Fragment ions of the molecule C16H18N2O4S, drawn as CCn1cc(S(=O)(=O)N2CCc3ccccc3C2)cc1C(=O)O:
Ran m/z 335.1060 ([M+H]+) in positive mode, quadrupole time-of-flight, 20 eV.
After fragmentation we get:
132.0812 23 C9H10N+
154.0504 5
202.0176 100 C7H8NO4S+
335.1066 39 C16H19N2O4S+
